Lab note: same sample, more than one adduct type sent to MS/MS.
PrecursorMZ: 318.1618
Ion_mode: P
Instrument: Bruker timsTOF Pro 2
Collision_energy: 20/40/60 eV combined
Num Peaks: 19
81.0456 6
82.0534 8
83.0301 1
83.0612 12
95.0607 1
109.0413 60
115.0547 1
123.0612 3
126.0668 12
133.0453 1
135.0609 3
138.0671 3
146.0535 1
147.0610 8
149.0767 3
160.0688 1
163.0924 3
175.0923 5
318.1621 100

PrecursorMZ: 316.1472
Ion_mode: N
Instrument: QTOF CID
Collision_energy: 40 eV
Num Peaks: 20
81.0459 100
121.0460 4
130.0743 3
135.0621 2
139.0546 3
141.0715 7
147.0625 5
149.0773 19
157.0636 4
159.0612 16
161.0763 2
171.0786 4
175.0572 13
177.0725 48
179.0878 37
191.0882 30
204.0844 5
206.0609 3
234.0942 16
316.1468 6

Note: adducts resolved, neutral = 317.1545 from 318.1618 as [M+H]+; 317.1545 from 316.1472 as [M-H]-.
formula: C17H20FN3O2
fragments: from the [M-H]- precursor, 191.0882 C12H12FO-; 179.0878 C11H12FO-; 177.0725 C11H10FO-; 149.0773 C10H10F-; 81.0459 C4H5N2-
smiles: c1cc(F)ccc1C1(CNC(=O)c2ccnn2C)CCOCC1
